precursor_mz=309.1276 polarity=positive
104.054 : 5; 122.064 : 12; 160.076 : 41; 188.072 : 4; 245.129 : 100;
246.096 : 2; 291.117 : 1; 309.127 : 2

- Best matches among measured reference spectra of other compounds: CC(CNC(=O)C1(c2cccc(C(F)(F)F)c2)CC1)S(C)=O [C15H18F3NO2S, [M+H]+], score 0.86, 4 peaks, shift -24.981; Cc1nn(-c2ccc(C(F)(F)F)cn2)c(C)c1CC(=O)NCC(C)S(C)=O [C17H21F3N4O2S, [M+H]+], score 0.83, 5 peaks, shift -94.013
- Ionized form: [M+H]+
- Composition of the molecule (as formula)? C15H20N2O3S
- Molecular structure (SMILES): COc1ccc2[nH]cc(CC(=O)NC(C)CS(C)=O)c2c1
- Instrument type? Bruker timsTOF Pro 2
- CE: 20 eV
- CCS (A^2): 168.8
